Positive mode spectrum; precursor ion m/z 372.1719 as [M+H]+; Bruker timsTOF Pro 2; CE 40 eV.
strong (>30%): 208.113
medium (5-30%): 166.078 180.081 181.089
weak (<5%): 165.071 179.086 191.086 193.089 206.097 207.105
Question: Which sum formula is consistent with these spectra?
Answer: C23H21N3O2
Question: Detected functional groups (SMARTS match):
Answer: amide; aniline nitrogen; benzene ring
Question: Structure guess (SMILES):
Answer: CC(Nc1ccc2c(c1)Cc1ccccc1-2)C(=O)Nc1ccc(C(N)=O)cc1
Question: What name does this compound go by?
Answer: 4-{2-[(9H-fluoren-2-yl)amino]propanamido}benzamide
